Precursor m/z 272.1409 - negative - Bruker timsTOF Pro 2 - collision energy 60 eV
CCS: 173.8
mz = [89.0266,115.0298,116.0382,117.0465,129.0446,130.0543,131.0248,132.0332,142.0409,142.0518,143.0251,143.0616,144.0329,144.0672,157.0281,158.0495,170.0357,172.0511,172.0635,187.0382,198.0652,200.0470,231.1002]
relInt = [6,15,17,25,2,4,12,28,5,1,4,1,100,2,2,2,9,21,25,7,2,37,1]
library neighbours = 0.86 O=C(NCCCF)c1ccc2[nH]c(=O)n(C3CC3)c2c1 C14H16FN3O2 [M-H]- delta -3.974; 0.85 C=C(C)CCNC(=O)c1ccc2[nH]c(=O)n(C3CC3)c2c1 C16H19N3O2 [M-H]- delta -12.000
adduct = [M-H]-
formula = C15H19N3O2
smiles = O=C(NCC(C)C)c1ccc2[nH]c(=O)n(C3CC3)c2c1
